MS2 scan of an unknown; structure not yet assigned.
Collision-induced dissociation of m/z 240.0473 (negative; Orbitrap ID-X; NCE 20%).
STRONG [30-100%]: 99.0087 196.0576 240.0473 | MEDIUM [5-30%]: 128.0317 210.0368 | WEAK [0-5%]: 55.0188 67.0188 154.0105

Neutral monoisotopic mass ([M-H]-): 240.0473 + 1.0073 = 241.0546 Da
Candidates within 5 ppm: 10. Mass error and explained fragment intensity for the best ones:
C9H11F4NS -1.1 ppm, 53%
C11H9F2NO3 -2.0 ppm, 100%
C8H16ClNO3S +2.6 ppm, 52%
C7H16NO4PS +3.4 ppm, 52%
C6H15N3O3S2 -3.8 ppm, 99%
We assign C11H9F2NO3, which fits the MS/MS peaks best (-2.0 ppm; RDBE = 7).
Fragment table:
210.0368 C10H6F2NO2-, loss of formaldehyde (CH2O)
196.0576 C10H8F2NO-, loss of carbon dioxide (CO2)
128.0317 C6H4F2N-, loss of C5H4O3
99.0087 C4H3O3-, loss of C7H5F2N
Fragments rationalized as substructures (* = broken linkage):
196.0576 *C1CC(=O)N(c2cc(F)cc(F)c2)C1
128.0317 *N(*)c1cc(F)cc(F)c1
99.0087 *C(=O)CC(*)C(=O)O
Spectrum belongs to 1-(3,5-difluorophenyl)-5-oxopyrrolidine-3-carboxylic acid (C11H9F2NO3); structure given as c1c(F)cc(N2CC(C(=O)O)CC2=O)cc1F.
